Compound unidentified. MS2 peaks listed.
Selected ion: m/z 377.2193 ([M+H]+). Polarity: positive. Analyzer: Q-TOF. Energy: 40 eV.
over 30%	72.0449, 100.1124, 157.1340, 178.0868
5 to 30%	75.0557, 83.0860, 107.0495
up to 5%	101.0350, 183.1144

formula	C19H28N4O4
smiles	C1CCCC(NC(=O)CNC(=O)NCc2ccc(OCC(=O)NC)cc2)C1
